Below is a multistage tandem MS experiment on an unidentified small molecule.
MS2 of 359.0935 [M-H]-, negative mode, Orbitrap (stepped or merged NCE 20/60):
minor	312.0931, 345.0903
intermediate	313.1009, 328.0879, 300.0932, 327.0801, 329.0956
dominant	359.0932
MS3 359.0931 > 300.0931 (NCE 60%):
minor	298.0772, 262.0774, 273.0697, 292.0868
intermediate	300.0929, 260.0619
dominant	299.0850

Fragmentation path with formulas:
C20H12FN4O2- -(CHNO2)-> C19H11FN3-
formula	C20H13FN4O2
smiles	O=[N+]([O-])c1ccc(-c2nc(-c3ccc(F)cc3)c(-c3ccncc3)[nH]2)cc1
